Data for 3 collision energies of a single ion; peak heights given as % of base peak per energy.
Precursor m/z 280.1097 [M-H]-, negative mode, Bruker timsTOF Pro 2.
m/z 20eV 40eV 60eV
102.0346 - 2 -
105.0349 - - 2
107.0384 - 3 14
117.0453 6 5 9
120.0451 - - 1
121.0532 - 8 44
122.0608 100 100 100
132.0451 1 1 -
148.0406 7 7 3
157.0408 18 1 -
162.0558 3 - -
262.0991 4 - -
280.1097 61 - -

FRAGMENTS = 157.0408 C9H5N2O-; 122.0608 C7H8NO-; 121.0532 C7H7NO-; 107.0384 C6H5NO-
FORMULA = C16H15N3O2
SMILES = c1ccc(NC(=O)Cn2ncc3ccccc32)c(O)c1C
